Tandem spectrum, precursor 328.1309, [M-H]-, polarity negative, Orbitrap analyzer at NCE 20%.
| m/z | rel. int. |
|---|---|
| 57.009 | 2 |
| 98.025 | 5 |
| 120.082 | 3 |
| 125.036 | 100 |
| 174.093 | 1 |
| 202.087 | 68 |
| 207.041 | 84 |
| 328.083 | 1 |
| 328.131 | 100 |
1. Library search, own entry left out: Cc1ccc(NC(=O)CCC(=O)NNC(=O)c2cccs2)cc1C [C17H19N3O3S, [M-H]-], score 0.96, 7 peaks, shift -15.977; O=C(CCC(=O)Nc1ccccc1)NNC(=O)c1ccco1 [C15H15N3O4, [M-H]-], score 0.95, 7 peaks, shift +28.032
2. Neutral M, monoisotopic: 329.1376
3. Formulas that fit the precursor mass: C17H19N3O4 (+1.9 ppm), C14H26ClF2NOS (-3.0 ppm), C15H24FN3S2 (-4.2 ppm); 21 CHNOPSFCl formulas within 5 ppm
4. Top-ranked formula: C17H19N3O4
5. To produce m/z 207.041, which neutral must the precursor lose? C8H11N
6. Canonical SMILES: Cc1ccc(NC(=O)CCC(=O)NNC(=O)c2ccco2)c(C)c1
